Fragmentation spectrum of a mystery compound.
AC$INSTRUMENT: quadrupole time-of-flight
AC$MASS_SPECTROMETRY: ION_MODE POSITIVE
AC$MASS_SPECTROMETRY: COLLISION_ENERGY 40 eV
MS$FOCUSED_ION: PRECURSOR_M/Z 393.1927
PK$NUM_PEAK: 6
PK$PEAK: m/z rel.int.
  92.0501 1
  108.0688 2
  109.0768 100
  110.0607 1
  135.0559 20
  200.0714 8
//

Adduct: [M+H]+
Formula: C22H24N4O3
Smiles: CCCOc1ccc(Oc2ncccc2CNC(=O)Nc2ccncc2C)cc1
